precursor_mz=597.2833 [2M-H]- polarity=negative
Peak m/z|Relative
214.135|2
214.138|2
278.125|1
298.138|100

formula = C14H19F2N3O2
precursor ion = C28H37F4N6O4-
smiles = O=C(c1cc(C2CCCCC2)n[nH]1)N1CC(O)(C(F)F)C1
instrument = Bruker timsTOF Pro 2
collision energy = 20 eV
ccs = 241.8
